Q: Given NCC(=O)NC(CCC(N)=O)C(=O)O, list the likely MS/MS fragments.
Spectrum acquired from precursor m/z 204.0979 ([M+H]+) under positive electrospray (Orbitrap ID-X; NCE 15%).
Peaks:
75.055:28[C2H7N2O+] 84.044:6[C4H6NO+] 101.071:4[C4H9N2O+] 129.066:7[C5H9N2O2+] 130.050:78[C5H8NO3+] 141.066:5[C6H9N2O2+] 147.076:25[C5H11N2O3+] 152.034:5[C7H6NO3+] 159.077:3[C6H11N2O3+] 169.061:12[C7H9N2O3+] 170.045:100[C7H8NO4+] 186.088:5[C7H12N3O3+] 187.072:43[C7H11N2O4+] 204.098:10[C7H14N3O4+]
